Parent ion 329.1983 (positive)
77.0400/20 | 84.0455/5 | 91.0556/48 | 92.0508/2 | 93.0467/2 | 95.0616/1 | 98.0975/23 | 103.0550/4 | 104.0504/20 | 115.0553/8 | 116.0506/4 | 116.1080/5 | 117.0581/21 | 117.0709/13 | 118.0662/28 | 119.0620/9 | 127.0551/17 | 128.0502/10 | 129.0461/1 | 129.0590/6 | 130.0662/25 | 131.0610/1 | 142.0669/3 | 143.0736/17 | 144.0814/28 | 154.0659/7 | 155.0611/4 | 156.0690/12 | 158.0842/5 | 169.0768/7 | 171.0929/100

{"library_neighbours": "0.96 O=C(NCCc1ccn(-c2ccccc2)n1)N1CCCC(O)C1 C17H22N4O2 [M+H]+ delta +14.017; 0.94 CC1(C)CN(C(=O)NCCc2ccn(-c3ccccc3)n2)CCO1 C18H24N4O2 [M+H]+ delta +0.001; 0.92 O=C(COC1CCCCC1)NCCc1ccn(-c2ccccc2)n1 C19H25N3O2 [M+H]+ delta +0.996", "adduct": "[M+H]+", "neutral_mass": "328.1899", "formula": "C18H24N4O2", "fragments": "171.0929 C11H11N2+; 98.0975 C6H12N+; 77.0400 C6H5+", "diagnostic_ions": "77.0400 = phenyl", "smiles": "CC1CN(C(=O)NCCc2ccn(-c3ccccc3)n2)CC(C)O1", "instrument": "Bruker timsTOF Pro 2", "collision_energy": "60 eV"}
